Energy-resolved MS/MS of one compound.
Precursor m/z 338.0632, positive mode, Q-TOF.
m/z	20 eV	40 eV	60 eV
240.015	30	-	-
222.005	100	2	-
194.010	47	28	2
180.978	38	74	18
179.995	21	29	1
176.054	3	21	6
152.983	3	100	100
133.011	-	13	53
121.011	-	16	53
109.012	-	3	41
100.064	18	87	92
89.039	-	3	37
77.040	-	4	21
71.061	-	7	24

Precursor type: [M+H]+. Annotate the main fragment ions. 240.015 C10H10NO2S2+, 222.005 C10H8NOS2+, 194.010 C9H8NS2+, 179.995 C8H6NS2+, 176.054 C10H10NS+, 100.064 C4H8N2O+, 77.040 C6H5+, 71.061 C3H7N2+. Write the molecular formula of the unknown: C14H15N3O3S2. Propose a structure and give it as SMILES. Cc1nc(S(=O)(=O)N2CCNC(=O)C2)c(-c2ccccc2)s1.
